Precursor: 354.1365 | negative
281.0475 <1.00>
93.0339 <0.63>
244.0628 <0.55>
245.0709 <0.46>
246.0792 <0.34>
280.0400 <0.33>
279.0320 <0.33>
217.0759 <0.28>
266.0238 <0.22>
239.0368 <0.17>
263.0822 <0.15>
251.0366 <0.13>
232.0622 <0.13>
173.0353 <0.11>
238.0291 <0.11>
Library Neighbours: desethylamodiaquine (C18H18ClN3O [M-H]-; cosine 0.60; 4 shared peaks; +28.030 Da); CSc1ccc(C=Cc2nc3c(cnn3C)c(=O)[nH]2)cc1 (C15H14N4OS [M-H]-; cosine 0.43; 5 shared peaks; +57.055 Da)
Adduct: [M-H]-
Neutral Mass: 355.1451
Formula: C20H22ClN3O
Fragments: 281.0475 C16H10ClN2O-, 280.0400 C16H9ClN2O-, 279.0320 C16H8ClN2O-, 245.0709 C16H9N2O-, 93.0339 C6H5O-
Smiles: CCN(CC)Cc1cc(Nc2ccnc3cc(Cl)ccc23)ccc1O
Name: amodiaquine
Instrument: Orbitrap ID-X
Collision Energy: NCE 60
